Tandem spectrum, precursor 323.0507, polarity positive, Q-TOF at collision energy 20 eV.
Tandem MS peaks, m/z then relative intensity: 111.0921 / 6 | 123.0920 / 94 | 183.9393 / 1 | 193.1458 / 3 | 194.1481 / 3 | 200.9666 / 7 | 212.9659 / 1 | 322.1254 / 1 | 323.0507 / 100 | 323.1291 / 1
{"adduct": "[M+H]+", "formula": "C13H15BrN4O", "groups": "amide, pyridine, pyrazole, aryl bromide", "name": "5-bromo-N-[(1,3,5-trimethyl-1H-pyrazol-4-yl)methyl]pyridine-3-carboxamide", "smiles": "Cc1nn(C)c(C)c1CNC(=O)c1cncc(Br)c1"}
